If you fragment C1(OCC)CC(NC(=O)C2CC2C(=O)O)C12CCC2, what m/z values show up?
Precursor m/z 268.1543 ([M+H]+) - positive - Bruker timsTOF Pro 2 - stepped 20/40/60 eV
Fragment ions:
strong (>30%): 93.0702 [C7H9+] 110.0970 [C7H12N+]
medium (5-30%): 77.0391 [C6H5+] 82.0658 [C5H8N+] 91.0547 [C7H7+] 113.0239 [C5H5O3+] 250.1444 [C14H20NO3+] 268.1538 [C14H22NO4+]
